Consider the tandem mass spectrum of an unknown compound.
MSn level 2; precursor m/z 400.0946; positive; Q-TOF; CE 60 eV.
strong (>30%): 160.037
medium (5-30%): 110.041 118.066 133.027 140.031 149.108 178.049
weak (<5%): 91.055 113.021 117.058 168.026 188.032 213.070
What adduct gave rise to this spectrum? [M+H]+
Determine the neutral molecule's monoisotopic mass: 399.0864
Precursor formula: C17H17F3N3O3S+
Fragment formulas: 160.037 C7H5F3N+
What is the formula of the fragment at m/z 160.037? C7H5F3N+
Product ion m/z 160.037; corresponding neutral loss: C10H12N2O3S
Assigned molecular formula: C17H16F3N3O3S
What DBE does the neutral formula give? 10
Groups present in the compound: amide; sulfonamide; benzene ring; pyridine; trifluoromethyl
Structure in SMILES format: CNS(=O)(=O)c1ccc2c(c1)N(C(=O)Cc1cccc(C(F)(F)F)n1)CC2
